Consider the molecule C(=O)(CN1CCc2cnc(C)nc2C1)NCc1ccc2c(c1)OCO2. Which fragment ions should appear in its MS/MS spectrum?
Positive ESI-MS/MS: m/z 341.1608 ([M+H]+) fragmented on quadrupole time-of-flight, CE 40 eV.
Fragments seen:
strong [>30%]	135.045 [C8H7O2+] / 162.103 [C9H12N3+]
medium [5-30%]	149.096
weak [<5%]	77.040 [C6H5+] / 148.088 [C8H10N3+] / 105.034 [C7H5O+] / 79.055 [C6H7+]
